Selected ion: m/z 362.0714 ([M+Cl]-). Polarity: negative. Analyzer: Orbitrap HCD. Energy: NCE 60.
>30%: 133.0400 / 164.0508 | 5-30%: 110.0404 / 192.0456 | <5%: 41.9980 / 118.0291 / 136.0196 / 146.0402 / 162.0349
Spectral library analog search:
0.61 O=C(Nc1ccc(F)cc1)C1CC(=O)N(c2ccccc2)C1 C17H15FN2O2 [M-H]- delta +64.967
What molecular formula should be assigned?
C17H14FN3O3
2D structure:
O=C(CCC(=O)Nc1noc2ccccc12)Nc1ccc(F)cc1
